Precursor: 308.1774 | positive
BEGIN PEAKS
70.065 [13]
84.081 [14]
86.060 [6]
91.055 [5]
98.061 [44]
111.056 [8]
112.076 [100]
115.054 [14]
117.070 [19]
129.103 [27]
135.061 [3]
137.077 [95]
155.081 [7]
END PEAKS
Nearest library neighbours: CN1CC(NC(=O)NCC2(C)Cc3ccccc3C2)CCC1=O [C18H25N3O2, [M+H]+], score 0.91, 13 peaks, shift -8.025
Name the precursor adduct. [M+H]+
Composition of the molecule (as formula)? C16H22FN3O2
Assigned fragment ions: 137.077 C9H10F+; 112.076 C6H10NO+; 98.061 C5H8NO+
Peaks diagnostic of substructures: 91.055 = benzyl/tropylium; 84.081 = tetrahydropyridinium (piperidine type)
Structure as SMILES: c1(C)cc(F)ccc1CCNC(=O)NC1CCC(=O)N(C)C1
Instrument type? Bruker timsTOF Pro 2
Energy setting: 40 eV
Collision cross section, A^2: 163.3
